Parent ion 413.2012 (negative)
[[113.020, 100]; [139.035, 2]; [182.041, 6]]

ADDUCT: [M+HCOO]-
FORMULA: C18H26F2N4O2
FRAGMENTS: 113.020 C6H3F2-
RDBE: 7
SMILES: CC(NC(=O)NC1CCN(CC(=O)N(C)C)CC1)c1ccc(F)c(F)c1
INSTRUMENT: Bruker timsTOF Pro 2
COLLISION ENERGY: 60 eV
CCS: 218.6
